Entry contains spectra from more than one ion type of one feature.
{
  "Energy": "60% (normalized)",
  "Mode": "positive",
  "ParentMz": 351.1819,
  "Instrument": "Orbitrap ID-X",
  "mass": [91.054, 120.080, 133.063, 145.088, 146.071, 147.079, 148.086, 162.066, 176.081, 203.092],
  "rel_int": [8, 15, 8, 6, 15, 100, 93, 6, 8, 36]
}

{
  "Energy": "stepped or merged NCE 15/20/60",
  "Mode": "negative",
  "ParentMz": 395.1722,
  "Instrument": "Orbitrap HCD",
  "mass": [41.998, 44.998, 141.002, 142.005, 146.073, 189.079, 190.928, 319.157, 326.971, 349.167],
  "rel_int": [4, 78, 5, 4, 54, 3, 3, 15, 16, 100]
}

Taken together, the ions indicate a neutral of 350.1746 from 351.1819 as [M+H]+, 350.1740 from 395.1722 as [M+HCOO]-.
FORMULA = C20H22N4O2
FRAGMENTS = from the [M+HCOO]- precursor, 349.167 C20H21N4O2-; 319.157 C19H19N4O-; 146.073 C8H8N3-; 41.998 CNO-
SMILES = Cc1cc(C(=O)N2CCC(CO)(c3ccccc3)C2)c2c(C)[nH]nc2n1
